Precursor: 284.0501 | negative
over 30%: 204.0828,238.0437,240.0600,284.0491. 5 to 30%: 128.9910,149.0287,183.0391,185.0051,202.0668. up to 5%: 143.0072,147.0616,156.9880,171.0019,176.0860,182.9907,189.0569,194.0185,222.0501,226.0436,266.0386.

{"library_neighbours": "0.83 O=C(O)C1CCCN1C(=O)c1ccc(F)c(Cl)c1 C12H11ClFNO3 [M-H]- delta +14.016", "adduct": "[M-H]-", "formula": "C13H13ClFNO3", "fragments": "240.0600 C12H12ClFNO-; 238.0437 C12H10ClFNO-; 204.0828 C12H11FNO-", "groups": "carboxylic acid, amide, benzene ring, aryl fluoride, aryl chloride", "smiles": "O=C(O)CN(CC1CC1)C(=O)c1ccc(F)c(Cl)c1", "instrument": "Bruker timsTOF Pro 2", "collision_energy": "20 eV", "ccs": "164.9"}
